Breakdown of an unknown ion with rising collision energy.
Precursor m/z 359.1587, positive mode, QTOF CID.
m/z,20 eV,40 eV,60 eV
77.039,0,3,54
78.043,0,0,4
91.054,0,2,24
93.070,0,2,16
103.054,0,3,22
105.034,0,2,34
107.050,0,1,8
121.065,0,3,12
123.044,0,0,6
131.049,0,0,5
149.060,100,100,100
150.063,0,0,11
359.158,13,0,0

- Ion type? [M+H]+
- Fragment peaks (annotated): 149.060 C9H9O2+; 121.065 C8H9O+; 105.034 C7H5O+; 103.054 C8H7+; 93.070 C7H9+; 91.054 C7H7+; 77.039 C6H5+
- Formula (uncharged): C17H21F3N2O3
- Structure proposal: CC(=O)NC1CCC(C(F)(F)F)N(Cc2cccc3c2OCCO3)C1
